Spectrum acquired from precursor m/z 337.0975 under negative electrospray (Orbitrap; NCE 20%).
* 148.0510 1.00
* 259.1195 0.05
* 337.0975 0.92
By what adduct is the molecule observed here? [M-H]-. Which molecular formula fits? C14H18N4O4S. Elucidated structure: Cc1ccc(-c2noc(C3CCN(S(C)(=O)=O)CC3)n2)c(=O)[nH]1.
